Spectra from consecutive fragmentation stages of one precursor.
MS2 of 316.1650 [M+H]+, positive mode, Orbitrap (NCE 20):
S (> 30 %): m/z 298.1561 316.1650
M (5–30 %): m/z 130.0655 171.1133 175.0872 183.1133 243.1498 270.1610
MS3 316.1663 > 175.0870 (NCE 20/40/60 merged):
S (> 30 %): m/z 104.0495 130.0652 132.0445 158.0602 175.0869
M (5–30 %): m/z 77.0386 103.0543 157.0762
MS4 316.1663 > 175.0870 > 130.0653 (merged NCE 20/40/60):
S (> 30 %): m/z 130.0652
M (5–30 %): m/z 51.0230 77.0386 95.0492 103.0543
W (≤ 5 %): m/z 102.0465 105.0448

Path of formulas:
C17H22N3O3+ -(C7H11NO2)-> C10H11N2O+ -(CH3NO)-> C9H8N+
formula	C17H21N3O3
class	Organoheterocyclic compounds > Indoles and derivatives > Pyrroloindoles
smiles	CC(C)CC1NC(=O)C2CC3(O)c4ccccc4NC3N2C1=O
